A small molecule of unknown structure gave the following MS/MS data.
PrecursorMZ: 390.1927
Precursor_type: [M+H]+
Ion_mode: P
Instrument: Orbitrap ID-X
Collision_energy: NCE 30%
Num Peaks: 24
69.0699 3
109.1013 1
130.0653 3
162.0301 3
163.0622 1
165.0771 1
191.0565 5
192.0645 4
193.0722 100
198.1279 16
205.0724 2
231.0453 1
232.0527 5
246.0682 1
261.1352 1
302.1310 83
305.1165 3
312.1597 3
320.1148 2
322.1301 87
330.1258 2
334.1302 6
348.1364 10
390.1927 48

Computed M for [M+H]+: 390.1927 - 1.0073 = 389.1854
There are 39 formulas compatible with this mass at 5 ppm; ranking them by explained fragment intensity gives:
C22H23N5O2 +0.6 ppm, 95%
C13H25FN9O2P +0.4 ppm, 93%
C19H24FN5O3 -2.3 ppm, 67%
C22H31NOS2 +1.8 ppm, 65%
C12H29F2N7OS2 +2.9 ppm, 63%
Since C22H23N5O2 explains more fragment intensity than any rival, it was chosen (+0.6 ppm, RDBE 14).
Top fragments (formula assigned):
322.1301 C17H16N5O2+, loss of C5H8
198.1279 C14H16N+, loss of C8H8N4O2
193.0722 C8H9N4O2+, loss of C14H15N
192.0645 C8H8N4O2+, loss of C14H16N
191.0565 C8H7N4O2+, loss of C14H17N
130.0653 C9H8N+, loss of C13H16N4O2
Observed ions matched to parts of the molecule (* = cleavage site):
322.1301 *C12CC3C(=O)NC(=Cc4cnc[nH]4)C(=O)N3C1Nc1ccccc12
198.1279 *CC1(C(C)(C)C=C)c2ccccc2NC1*
193.0722 *C1C(=O)NC(=Cc2cnc[nH]2)C(=O)N1*
192.0645 *C1C(=O)NC(=Cc2cnc[nH]2)C(=O)N1*
Class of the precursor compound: Indoles and derivatives / Pyrroloindoles
The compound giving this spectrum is Roquefortine C, C22H23N5O2, SMILES C=CC(C)(C)C12CC3C(=O)NC(=Cc4cnc[nH]4)C(=O)N3C1Nc1ccccc12.
